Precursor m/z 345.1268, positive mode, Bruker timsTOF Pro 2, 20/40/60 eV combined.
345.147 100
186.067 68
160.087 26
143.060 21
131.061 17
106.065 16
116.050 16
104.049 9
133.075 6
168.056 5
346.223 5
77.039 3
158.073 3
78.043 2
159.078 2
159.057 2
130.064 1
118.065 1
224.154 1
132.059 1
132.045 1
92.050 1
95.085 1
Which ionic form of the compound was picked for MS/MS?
[M+H]+
Neutral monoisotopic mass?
344.1195
Formula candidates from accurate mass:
C18H20N2O3S (+0.2 ppm), C11H17FN8O2S (+4.7 ppm), C20H18F2O3 (-8.4 ppm); 79 CHNOPSFCl formulas within 10 ppm
Proposed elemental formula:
C18H20N2O3S
Formula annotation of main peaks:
160.087 C11H12O+, 116.050 C8H6N+, 106.065 C7H8N+, 104.049 C7H6N+, 77.039 C6H5+
Sum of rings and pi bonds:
10
What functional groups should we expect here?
amide; thioether; benzene ring; furan
Write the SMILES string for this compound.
Cc1ccc(NC(=O)C2CSCN2C(=O)c2occc2C)c(C)c1
